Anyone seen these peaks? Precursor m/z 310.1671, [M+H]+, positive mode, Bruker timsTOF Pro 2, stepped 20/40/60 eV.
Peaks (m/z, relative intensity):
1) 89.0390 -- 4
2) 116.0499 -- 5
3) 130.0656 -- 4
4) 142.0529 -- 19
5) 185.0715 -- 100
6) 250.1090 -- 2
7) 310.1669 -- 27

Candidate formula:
C17H19N5O
Q: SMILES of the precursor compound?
CCCn1cc(NC(=O)c2cc(C)n(-c3ccccc3)n2)cn1
